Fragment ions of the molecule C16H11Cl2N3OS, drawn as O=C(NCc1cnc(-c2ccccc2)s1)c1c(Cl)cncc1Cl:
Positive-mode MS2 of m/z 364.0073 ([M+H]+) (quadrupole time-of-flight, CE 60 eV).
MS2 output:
70.996:25 104.050:63 109.980:22[C5HClN+] 121.011:100 145.957:50[C5H2Cl2N+] 162.038:47[C9H8NS+] 173.952:62 174.038:39[C10H8NS+]
Collision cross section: 181.9
